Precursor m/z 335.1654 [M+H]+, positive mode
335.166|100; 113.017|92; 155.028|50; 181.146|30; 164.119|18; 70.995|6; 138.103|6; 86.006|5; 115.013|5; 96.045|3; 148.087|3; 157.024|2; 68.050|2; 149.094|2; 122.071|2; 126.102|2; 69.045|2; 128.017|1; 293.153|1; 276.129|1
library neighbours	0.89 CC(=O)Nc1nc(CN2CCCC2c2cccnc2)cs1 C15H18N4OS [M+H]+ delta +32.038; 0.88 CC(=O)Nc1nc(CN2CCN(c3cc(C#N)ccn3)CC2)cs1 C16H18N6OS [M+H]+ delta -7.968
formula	C15H22N6OS
fragments	181.146 C9H17N4+; 155.028 C6H7N2OS+; 113.017 C4H5N2S+
groups	amide, secondary amine, thiazole
smiles	CC(=O)Nc1nc(CNC2CCc3nc(C(C)C)nn3C2)cs1
instrument	Bruker timsTOF Pro 2
collision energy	stepped 20/40/60 eV
ccs	172.5
